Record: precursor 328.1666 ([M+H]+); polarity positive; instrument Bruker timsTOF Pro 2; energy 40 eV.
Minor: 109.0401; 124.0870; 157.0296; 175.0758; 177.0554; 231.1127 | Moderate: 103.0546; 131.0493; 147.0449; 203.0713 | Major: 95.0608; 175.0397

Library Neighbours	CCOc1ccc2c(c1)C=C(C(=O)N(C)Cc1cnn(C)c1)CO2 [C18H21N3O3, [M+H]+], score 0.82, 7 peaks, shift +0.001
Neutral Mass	327.1583
Formula	C18H21N3O3
Precursor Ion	C18H22N3O3+
Smiles	CCOc1cccc2c1OCC(C(=O)N(C)Cc1cnn(C)c1)=C2
